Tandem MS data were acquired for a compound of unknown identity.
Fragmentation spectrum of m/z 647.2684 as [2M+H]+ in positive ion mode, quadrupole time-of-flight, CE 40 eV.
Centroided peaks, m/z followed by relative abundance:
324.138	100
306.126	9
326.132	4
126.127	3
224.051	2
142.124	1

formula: C15H21N3O3S
smiles: CC1(C)CC(O)CCN(S(=O)(=O)c2c[nH]c3ncccc23)C1
